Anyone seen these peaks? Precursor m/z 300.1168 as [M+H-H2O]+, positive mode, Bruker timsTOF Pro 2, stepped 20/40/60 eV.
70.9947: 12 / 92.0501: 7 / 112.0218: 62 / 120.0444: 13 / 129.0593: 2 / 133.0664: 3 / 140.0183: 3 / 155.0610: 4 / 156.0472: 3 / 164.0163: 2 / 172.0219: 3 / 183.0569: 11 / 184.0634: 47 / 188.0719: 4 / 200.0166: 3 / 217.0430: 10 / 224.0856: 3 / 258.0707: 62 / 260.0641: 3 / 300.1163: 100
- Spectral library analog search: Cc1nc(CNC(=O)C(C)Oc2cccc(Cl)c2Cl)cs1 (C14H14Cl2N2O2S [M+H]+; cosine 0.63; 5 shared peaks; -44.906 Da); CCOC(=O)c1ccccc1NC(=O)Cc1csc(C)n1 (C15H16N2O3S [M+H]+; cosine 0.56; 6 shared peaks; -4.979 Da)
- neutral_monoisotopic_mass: 317.1198
- Candidate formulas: C16H19N3O2S (+0.9 ppm), C12H22ClF2NO4 (-1.4 ppm), C9H19F3N5O2P (-8.7 ppm), C8H20FN5O5S (+10.0 ppm); 49 CHNOPSFCl formulas within 10 ppm
- Top-ranked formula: C16H19N3O2S
- Main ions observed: 258.0707 C13H12N3OS+; 184.0634 C11H8N2O+; 183.0569 C11H7N2O+; 120.0444 C7H6NO+; 112.0218 C5H6NS+
- Propose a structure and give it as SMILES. CCCNC(=O)c1ccccc1NC(=O)Cc1csc(C)n1
